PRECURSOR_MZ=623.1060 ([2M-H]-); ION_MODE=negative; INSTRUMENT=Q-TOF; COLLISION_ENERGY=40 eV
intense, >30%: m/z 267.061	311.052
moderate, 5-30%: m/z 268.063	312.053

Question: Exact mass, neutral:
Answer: 312.0580
Question: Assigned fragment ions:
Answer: 267.061 C12H12FN2O2S-
Question: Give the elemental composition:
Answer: C13H13FN2O4S
Question: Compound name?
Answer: 1-(2-cyano-4-fluorobenzenesulfonyl)-3-methylpyrrolidine-3-carboxylic acid
Question: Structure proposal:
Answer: C(=O)(O)C1(C)CCN(S(=O)(=O)c2ccc(F)cc2C#N)C1
